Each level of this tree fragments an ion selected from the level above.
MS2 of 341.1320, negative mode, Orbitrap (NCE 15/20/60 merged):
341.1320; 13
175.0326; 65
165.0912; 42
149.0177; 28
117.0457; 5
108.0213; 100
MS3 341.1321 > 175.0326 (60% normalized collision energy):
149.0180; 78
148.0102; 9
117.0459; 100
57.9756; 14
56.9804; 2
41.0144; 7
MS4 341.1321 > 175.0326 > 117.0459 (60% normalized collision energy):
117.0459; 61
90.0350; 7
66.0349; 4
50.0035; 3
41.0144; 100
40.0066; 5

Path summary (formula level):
C19H21N2O2S- -(C10H14O2)-> C9H7N2S- -(C2H2S)-> C7H5N2-
- which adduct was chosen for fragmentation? [M-H]-
- Molecular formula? C19H22N2O2S
- SMILES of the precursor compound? CCC(C)Oc1ccc(OCCSc2nc3ccccc3[nH]2)cc1
